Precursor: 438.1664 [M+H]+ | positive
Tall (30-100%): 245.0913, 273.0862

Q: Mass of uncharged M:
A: 437.1587
Q: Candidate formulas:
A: C23H23N3O6 (+1.0 ppm), C13H32N3O9PS (-1.3 ppm), C21H20FN7O3 (-4.7 ppm); 97 CHNOPSFCl formulas within 5 ppm
Q: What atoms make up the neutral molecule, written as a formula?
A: C23H23N3O6
Q: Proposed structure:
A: COc1ccc(-c2ccc(=O)n(CC(=O)NC(Cc3ccccc3)C(=O)O)n2)cc1OC
Q: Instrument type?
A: Orbitrap ID-X
Q: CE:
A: NCE 20
